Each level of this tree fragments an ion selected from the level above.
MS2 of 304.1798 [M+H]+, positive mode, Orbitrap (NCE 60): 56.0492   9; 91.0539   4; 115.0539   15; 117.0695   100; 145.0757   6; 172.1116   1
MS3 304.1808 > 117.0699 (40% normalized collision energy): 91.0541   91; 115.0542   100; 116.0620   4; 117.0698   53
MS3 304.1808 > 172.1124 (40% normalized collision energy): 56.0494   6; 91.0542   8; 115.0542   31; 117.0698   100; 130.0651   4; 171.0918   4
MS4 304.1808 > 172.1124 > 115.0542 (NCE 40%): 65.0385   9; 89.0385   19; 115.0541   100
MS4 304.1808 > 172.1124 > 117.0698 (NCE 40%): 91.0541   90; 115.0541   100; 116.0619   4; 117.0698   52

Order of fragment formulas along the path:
C20H22N3+ -(C11H13N3)-> C9H9+
C20H22N3+ -(C8H8N2)-> C12H14N+ -(C3H7N)-> C9H7+
C20H22N3+ -(C8H8N2)-> C12H14N+ -(C3H5N)-> C9H9+
Question: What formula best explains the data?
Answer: C20H21N3
Question: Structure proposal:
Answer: Cc1nc2ccccc2n1C1CN(C2Cc3ccccc3C2)C1
